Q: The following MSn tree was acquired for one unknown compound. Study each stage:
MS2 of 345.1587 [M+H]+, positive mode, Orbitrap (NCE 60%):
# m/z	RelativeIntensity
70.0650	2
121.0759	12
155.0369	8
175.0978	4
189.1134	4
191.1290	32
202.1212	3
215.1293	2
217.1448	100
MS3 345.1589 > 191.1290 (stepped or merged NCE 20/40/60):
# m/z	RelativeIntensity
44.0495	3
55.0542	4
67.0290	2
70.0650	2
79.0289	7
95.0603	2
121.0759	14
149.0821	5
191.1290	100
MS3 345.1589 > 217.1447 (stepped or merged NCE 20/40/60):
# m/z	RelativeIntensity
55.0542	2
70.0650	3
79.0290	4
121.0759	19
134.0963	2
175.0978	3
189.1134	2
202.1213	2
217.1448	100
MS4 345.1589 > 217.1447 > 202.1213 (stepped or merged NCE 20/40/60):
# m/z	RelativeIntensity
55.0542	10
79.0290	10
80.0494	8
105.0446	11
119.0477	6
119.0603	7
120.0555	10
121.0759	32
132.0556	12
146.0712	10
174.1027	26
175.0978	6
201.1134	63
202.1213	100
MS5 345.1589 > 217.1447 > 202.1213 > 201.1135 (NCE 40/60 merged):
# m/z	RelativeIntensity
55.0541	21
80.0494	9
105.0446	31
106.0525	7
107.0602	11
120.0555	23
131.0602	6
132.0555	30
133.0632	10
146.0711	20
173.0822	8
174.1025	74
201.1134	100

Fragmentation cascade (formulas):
C17H22ClN6+ -(C7H7ClN2)-> C10H15N4+
C17H22ClN6+ -(C5H5ClN2)-> C12H17N4+ -(CH3)-> C11H14N4+ -(H)-> C11H13N4+
formula: C17H21ClN6
name: 4-[4-(3-CHLOROPYRIDIN-4-YL)PIPERAZIN-1-YL]-6-(PYRROLIDIN-1-YL)PYRIMIDINE
smiles: Clc1cnccc1N1CCN(c2cc(N3CCCC3)ncn2)CC1
